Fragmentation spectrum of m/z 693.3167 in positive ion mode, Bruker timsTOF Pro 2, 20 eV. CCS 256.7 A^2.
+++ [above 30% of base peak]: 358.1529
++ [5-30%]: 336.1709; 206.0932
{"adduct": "[2M+Na]+", "formula": "C20H21N3O2", "precursor_ion": "C40H42N6NaO4+", "fragments": "358.1529 C20H21N3NaO2+; 206.0932 C13H13NNa+", "rdbe": "12", "smiles": "Cc1ccn(CC(=O)N(C)C2CCCc3ccccc32)c(=O)c1C#N"}
